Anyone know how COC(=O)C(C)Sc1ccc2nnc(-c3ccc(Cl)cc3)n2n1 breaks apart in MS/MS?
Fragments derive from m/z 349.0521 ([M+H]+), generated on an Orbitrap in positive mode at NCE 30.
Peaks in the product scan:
mz,intensity,formula
58.9949,9,C2H3S+
91.0211,100,C3H7OS+
119.0161,31,C4H7O2S+
231.0433,17,C11H8ClN4+
289.0309,24,C13H10ClN4S+
349.0520,5,C15H14ClN4O2S+
